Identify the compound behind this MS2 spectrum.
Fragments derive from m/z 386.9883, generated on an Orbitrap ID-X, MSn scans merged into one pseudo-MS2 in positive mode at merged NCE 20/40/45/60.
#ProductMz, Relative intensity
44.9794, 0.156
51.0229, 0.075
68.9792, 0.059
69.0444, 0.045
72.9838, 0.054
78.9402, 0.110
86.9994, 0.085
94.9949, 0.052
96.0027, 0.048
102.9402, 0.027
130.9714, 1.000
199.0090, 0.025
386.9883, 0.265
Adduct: [M+H]+
Neutral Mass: 385.9814
Precursor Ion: C16H14Cl3N2OS+
Fragments: 130.9714 C5H4ClS+; 96.0027 C5H4S+; 94.9949 C5H3S+; 69.0444 C3H5N2+
Formula: C16H13Cl3N2OS
Rdbe: 10
Class: Benzylethers
Groups: benzene ring; thiophene; imidazole; aryl chloride
Smiles: Clc1ccc(C(Cn2ccnc2)OCc2ccsc2Cl)c(Cl)c1
Name: Tioconazole
